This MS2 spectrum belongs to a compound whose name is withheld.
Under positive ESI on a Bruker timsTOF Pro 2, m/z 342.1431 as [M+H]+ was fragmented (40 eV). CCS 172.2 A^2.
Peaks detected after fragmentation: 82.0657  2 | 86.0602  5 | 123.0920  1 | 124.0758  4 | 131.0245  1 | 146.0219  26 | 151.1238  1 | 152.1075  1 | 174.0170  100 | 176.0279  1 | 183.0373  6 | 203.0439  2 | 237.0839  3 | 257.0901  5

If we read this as [M+H]+, the neutral should be 342.1431 - 1.0073 = 341.1358 Da.
Taking C16H18F3N3O2 from the 58 candidates at 10 ppm (+2.1 ppm error, RDBE 8).
Fragment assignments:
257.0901 C12H12F3N2O+, loss of C4H7NO
174.0170 C7H3F3NO+, loss of C9H16N2O
146.0219 C6H3F3N+, loss of C10H16N2O2
124.0758 C7H10NO+, loss of C9H9F3N2O
86.0602 C4H8NO+, loss of C12H11F3N2O
Fragmentation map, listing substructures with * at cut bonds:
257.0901 *C1CCN(C(=O)c2cnccc2C(F)(F)F)CC1
174.0170 *C(=O)c1cnccc1C(F)(F)F
146.0219 *c1cnccc1C(F)(F)F
86.0602 *N1CCCC1=O
Best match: O=C(c1cnccc1C(F)(F)F)N1CCC(N2CCCC2=O)CC1 [C16H18F3N3O2]
